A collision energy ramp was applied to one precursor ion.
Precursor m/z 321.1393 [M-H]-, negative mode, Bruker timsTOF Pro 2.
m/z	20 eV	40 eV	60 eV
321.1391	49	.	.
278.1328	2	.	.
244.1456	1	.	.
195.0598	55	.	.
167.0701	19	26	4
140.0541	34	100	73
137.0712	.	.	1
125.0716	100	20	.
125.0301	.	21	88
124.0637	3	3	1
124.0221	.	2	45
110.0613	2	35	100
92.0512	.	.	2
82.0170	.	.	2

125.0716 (C6H9N2O-) dominates at low energy and 110.0613 (C6H8NO-) at high energy.
Question: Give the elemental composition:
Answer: C15H22N4O2S
Question: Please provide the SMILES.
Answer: CC(C)c1cc(NC(=O)NCc2nc(C(C)(C)C)cs2)no1
